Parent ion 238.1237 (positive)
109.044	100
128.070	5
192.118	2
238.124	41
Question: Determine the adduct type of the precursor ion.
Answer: [M+H]+
Question: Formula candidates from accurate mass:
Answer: C13H16FNO2 (-0.4 ppm), C6H16FN7S (-3.2 ppm), C8H17ClFN5 (+3.3 ppm), C16H15NO (+4.5 ppm)
Question: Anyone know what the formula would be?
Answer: C13H16FNO2
Question: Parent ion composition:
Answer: C13H17FNO2+
Question: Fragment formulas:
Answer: 128.070 C6H10NO2+, 109.044 C7H6F+
Question: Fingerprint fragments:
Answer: 109.044 = fluorobenzyl
Question: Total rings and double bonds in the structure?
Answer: 6
Question: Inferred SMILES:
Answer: O=C(O)C1CCCCN1Cc1ccc(F)cc1
Question: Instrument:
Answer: Orbitrap ID-X
Question: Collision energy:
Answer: NCE 20%
